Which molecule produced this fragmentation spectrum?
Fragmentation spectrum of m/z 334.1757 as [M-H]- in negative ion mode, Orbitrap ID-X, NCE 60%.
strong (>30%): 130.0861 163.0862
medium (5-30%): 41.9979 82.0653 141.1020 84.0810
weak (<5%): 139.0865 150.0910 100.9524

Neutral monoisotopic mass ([M-H]-): 334.1757 + 1.0073 = 335.1830 Da
Taking C17H25N3O4 from the 14 candidates at 5 ppm (-4.6 ppm error, RDBE 7).
Annotated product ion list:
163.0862 C9H11N2O-, loss of C8H13NO3
130.0861 C6H12NO2-, loss of C11H12N2O2
84.0810 C5H10N-, loss of C12H14N2O4
82.0653 C5H8N-, loss of C12H16N2O4
41.9979 CNO-, loss of C16H24N2O3; cyanate
Structure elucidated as CC(C)CC(NC(=O)Cn1nc2c(cc1=O)CCCCC2)C(=O)O; its formula is C17H25N3O4.
